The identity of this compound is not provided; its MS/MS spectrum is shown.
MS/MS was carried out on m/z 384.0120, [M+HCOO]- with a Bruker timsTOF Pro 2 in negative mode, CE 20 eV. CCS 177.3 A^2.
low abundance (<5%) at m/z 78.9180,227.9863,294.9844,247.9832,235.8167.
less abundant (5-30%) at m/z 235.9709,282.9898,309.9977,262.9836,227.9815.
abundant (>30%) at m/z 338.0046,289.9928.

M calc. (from [M+HCOO]-): 384.0120 - 44.9982 = 339.0138 Da
Elemental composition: C12H11BrFN5O, +2.1 ppm, RDBE 9.
The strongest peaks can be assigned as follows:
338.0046 C12H10BrFN5O-, loss of formic acid from the adduct (CH2O2)
235.9709 C10H7BrNO-, loss of C3H5FN4O2
227.9815 C9H8BrFN-, loss of C4H4N4O3
78.9180 Br-, loss of C13H12FN5O3; bromide
Fragments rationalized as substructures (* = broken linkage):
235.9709 *C(=O)N1CCc2cc(Br)cc(*)c2C1
227.9815 *N1CCc2cc(Br)cc(F)c2C1
Pretty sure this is 1-(6-bromo-8-fluoro-1,2,3,4-tetrahydroisoquinolin-2-yl)-2-(1H-1,2,3,4-tetrazol-1-yl)ethan-1-one, C12H11BrFN5O, SMILES n1cn(CC(=O)N2CCc3cc(Br)cc(F)c3C2)nn1.
